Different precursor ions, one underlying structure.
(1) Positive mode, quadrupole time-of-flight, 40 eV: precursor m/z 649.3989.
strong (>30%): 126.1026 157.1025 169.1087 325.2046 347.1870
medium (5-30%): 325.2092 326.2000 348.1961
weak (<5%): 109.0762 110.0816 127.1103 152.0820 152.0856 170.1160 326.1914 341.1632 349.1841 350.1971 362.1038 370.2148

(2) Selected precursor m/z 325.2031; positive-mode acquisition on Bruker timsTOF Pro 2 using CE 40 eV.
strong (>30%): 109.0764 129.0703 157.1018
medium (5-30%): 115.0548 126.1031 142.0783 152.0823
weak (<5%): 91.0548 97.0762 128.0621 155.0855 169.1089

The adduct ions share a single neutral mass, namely 324.1958 from 649.3989 as [2M+H]+, 324.1958 from 325.2031 as [M+H]+.
Formula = C19H24N4O
Fragments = from the [2M+H]+ precursor, 325.2046 C19H25N4O+; 169.1087 C7H13N4O+; 157.1025 C12H13+; 152.0820 C7H10N3O+; 126.1026 C6H12N3+
Smiles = Cn1nccc1CCNC(=O)NC1CC2CCCc3cccc1c32
